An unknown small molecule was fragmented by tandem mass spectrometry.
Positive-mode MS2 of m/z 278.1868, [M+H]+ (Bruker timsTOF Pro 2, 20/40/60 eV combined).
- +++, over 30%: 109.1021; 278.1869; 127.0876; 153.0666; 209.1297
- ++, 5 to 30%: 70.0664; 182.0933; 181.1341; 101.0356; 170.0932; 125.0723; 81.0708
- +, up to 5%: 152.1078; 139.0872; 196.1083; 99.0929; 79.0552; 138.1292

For [M+H]+ the neutral molecule weighs 278.1868 - 1.0073 = 277.1795.
For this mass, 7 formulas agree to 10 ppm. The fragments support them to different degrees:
C8H23N9S -0.7 ppm, 78%
C15H23N3O2 +1.8 ppm, 100%
C8H20FN9O +7.4 ppm, 95%
In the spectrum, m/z 101.0356 is attributed to C3H5N2O2+ from C15H23N3O2, which C8H20FN9O cannot reproduce.
Scoring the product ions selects C15H23N3O2 (mass error +1.8 ppm, RDBE 6).
Major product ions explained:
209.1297 C11H17N2O2+, loss of C4H7N
153.0666 C7H9N2O2+, loss of C8H15N
127.0876 C6H11N2O+, loss of C9H13NO
109.1021 C8H13+, loss of C7H11N3O2
70.0664 C4H8N+, loss of C11H16N2O2
All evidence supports C15H23N3O2 with the connectivity C1N(C(=O)NC2CC23CCCCC3)CC(=O)N1C1CC1.
